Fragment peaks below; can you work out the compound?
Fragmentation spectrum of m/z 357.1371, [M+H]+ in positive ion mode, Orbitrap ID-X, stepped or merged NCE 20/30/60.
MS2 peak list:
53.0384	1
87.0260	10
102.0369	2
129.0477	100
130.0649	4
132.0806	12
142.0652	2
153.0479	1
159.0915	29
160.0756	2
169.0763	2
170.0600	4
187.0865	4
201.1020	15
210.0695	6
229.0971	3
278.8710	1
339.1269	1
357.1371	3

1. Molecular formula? C18H20N4O2S
2. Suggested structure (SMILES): CC(=O)NC(Cc1c[nH]c2ccccc12)C(=O)Nc1nc(C)c(C)s1
